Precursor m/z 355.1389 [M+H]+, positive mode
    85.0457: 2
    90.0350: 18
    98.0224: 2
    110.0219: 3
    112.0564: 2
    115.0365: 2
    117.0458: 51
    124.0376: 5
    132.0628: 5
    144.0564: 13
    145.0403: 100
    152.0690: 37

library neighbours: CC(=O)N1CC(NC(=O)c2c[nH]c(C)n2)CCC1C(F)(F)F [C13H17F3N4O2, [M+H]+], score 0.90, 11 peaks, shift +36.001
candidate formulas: C12H19N8O3P (-0.4 ppm), C10H19F5N4O4 (-2.9 ppm), C16H17F3N4O2 (+3.6 ppm), C13H23F5O3S (+8.0 ppm), C16H29Cl2O2P (+9.6 ppm); 80 CHNOPSFCl formulas within 10 ppm
formula: C16H17F3N4O2
fragments: 152.0690 C6H9F3N+; 132.0628 C6H8F2N+; 124.0376 C4H5F3N+
groups: amide; pyridine; piperidine; imidazole; trifluoromethyl
smiles: CC(=O)N1CC(NC(=O)c2cn3ccccc3n2)CCC1C(F)(F)F
instrument: Bruker timsTOF Pro 2
collision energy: 60 eV
ccs: 173.4
